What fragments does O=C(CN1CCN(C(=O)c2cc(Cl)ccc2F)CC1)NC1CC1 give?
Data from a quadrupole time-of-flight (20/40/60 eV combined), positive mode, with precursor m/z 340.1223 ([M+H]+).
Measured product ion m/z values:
strong (>30%): 156.986 [C7H3ClFO+] 255.070 [C12H13ClFN2O+]
medium (5-30%): 99.092 [C5H11N2+] 128.991 [C6H3ClF+] 200.028 [C9H8ClFNO+] 226.044 [C11H10ClFNO+] 340.123 [C16H20ClFN3O2+]
weak (<5%): 98.084 [C5H10N2+] 108.984 [C6H2Cl+]
